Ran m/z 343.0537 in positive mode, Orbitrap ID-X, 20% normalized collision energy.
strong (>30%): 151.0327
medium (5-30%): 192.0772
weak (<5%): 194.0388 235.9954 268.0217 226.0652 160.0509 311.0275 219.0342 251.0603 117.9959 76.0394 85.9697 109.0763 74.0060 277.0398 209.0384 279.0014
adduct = [M+H]+
formula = C12H14N4O4S2
name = dimethyl 4,4-o-phenylene-bis (3-thiophanate)
smiles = N(C(S)=NC(=O)OC)c1ccccc1NC(S)=NC(=O)OC
